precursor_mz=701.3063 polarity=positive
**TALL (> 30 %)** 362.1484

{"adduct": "[2M+Na]+", "neutral_mass": "339.1583", "formula": "C19H21N3O3", "fragments": "362.1484 C19H21N3NaO3+", "rdbe": "11", "instrument": "Bruker timsTOF Pro 2", "collision_energy": "20 eV", "ccs": "260.5"}
